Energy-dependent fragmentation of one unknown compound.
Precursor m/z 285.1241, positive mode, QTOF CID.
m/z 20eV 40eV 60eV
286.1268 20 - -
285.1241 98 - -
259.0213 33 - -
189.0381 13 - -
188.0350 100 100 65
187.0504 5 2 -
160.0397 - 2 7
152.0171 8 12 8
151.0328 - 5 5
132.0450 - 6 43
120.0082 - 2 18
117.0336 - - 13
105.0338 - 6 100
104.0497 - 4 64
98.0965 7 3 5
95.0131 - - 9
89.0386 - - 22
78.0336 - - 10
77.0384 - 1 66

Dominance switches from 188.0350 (C10H6NO3+) to 105.0338 (C7H5O+) across the collision energy range.
Ion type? [M+H]+. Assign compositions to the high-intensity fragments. 188.0350 C10H6NO3+, 132.0450 C8H6NO+, 120.0082 C6H2NO2+, 105.0338 C7H5O+, 104.0497 C7H6N+, 77.0384 C6H5+. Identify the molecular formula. C16H16N2O3. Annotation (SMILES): O=C(c1ccc(-c2ccco2)[nH]c1=O)N1CC2CCC1C2. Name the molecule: 3-{2-azabicyclo[2.2.1]heptane-2-carbonyl}-6-(furan-2-yl)-1,2-dihydropyridin-2-one.
